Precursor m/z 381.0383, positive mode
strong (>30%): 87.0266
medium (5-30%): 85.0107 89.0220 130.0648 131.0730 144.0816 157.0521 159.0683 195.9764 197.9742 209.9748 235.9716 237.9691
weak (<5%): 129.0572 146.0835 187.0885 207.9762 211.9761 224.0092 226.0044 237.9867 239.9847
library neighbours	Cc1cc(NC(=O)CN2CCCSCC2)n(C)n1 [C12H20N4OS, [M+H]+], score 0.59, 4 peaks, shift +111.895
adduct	[M+H]+
neutral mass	380.0306
formula	C15H17BrN4OS
fragments	87.0266 C4H7S+; 85.0107 C4H5S+
rdbe	9
groups	amide; thioether; benzene ring; aryl bromide
smiles	Cc1c(C(=O)N(C)C2CCSC2)nnn1-c1cccc(Br)c1
instrument	Bruker timsTOF Pro 2
collision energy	40 eV
ccs	184.6
